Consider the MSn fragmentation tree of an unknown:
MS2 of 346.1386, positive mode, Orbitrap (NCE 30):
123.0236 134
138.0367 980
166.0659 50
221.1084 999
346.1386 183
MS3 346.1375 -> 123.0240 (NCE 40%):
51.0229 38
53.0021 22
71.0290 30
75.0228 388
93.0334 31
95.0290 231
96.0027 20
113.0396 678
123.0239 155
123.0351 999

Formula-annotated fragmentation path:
C18H21FN3OS+ -(C11H17N3S)-> C7H4FO+
What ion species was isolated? [M+H]+. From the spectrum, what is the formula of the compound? C18H20FN3OS. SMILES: O=C(c1ccc(F)cc1)N1CCN(Cc2nc(C3CC3)cs2)CC1.
